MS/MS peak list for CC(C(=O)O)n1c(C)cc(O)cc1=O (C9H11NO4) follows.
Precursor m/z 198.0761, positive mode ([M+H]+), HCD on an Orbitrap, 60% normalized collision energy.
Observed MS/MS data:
data <- data.frame(productMz = c(69.0331, 84.0440, 42.0337, 110.0596, 68.0127, 126.0545, 41.0384, 53.0383, 67.0174, 108.0438, 80.0490, 86.0032, 45.0332, 43.0177),
  int = c(100, 84, 79, 70, 61, 35, 15, 14, 11, 11, 7, 7, 6, 5),
  annotation = c(NA, "C4H6NO+", NA, "C6H8NO+", NA, "C6H8NO2+", "C3H5+", NA, NA, "C6H6NO+", "C5H6N+", NA, "C2H5O+", "C2H3O+"))
